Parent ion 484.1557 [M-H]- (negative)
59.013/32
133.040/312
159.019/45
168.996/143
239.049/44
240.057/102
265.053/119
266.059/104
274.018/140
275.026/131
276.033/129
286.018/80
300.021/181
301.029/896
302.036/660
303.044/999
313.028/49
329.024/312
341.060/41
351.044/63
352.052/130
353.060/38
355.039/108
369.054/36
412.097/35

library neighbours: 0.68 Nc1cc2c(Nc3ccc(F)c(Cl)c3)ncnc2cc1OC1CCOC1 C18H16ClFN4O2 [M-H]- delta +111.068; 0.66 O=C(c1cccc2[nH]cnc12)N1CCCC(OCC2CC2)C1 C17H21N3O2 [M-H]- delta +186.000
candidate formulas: C24H25ClFN5O3 (0.0 ppm), C17H32F4NO6PS (+1.2 ppm), C33H24FNS (+3.4 ppm); 153 CHNOPSFCl formulas within 5 ppm
formula: C24H25ClFN5O3
fragments: 265.053 C14H6FN4O-, 59.013 C2H3O2-
class: Organoheterocyclic compounds > Diazanaphthalenes > Benzodiazines
smiles: CN(C)CC=CC(=O)Nc1cc2c(Nc3ccc(F)c(Cl)c3)ncnc2cc1OC1CCOC1
name: Afatinib
instrument: Orbitrap ID-X
collision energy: NCE 60%
